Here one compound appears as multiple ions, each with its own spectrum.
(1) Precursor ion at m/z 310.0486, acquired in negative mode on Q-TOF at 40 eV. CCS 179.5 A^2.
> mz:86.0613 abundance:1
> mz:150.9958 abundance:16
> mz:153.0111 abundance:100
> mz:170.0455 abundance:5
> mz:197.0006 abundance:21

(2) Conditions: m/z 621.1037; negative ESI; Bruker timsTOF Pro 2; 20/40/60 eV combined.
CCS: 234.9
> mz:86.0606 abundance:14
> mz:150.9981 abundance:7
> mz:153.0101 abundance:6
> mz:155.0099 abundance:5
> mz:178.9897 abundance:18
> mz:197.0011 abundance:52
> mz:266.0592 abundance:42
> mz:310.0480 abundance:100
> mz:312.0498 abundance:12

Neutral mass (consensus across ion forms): 311.0559 from 310.0486 as [M-H]-; 311.0555 from 621.1037 as [2M-H]-
Q: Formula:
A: C14H14ClNO5
Q: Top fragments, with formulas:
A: from the [M-H]- precursor, 170.0455 C7H8NO4-; 153.0111 C8H6ClO-; 150.9958 C8H4ClO-
Q: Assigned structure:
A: O=C(O)C1COCCN1C(=O)C1Cc2cc(Cl)ccc2O1
